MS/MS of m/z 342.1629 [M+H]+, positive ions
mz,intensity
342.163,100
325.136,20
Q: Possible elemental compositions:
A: C17H25FNO3P (0.0 ppm), C19H23N3OS (-1.6 ppm), C13H26Cl2FN5 (+2.0 ppm), C21H24ClNO (+2.9 ppm), C15H26ClF2NO3 (-3.8 ppm); 22 CHNOPSFCl formulas within 5 ppm
Q: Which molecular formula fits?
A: C19H23N3OS
Q: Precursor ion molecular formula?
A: C19H24N3OS+
Q: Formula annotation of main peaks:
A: 325.136 C19H21N2OS+
Q: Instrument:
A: Orbitrap ID-X
Q: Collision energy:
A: NCE 20%
